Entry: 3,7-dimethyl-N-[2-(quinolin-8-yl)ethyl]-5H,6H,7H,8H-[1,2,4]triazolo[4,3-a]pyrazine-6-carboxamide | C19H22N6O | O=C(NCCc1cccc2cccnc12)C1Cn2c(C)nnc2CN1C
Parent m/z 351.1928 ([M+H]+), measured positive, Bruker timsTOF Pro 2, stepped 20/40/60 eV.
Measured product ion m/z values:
110.072 : 5 / 151.098 : 33 /
154.066 : 3 / 156.082 : 43 /
179.093 : 3 / 351.194 : 100
CCS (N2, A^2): 177.1
